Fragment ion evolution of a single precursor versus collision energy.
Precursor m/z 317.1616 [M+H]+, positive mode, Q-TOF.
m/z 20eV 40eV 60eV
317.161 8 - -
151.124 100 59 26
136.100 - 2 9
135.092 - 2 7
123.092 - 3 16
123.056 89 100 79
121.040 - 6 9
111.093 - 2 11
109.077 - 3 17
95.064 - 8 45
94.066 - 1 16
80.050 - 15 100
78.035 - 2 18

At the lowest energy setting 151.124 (C9H15N2+) is the base peak; at the highest, 80.050 (C5H6N+) is.
1. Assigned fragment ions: 151.124 C9H15N2+; 123.092 C7H11N2+; 123.056 C6H7N2O+; 111.093 C6H11N2+; 109.077 C6H9N2+; 94.066 C6H8N+; 80.050 C5H6N+; 78.035 C5H4N+
2. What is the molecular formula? C16H20N4O3
3. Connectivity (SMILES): CCC(NC(=O)c1cc(C(=O)O)ccn1)c1c(C)nn(C)c1C
